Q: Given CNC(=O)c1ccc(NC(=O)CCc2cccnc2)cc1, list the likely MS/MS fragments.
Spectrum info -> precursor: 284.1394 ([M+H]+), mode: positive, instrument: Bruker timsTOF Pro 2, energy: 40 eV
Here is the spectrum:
strong (>30%): 120.045
medium (5-30%): 92.050 106.066 121.040 134.060
weak (<5%): 94.066
Collision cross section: 161.2
